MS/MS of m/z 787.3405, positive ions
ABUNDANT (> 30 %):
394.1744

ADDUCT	[2M+H]+
NEUTRAL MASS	393.1664
FORMULA	C20H22F3N3O2
PRECURSOR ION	C40H45F6N6O4+
INSTRUMENT	Bruker timsTOF Pro 2
COLLISION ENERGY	20 eV
CCS	283.5
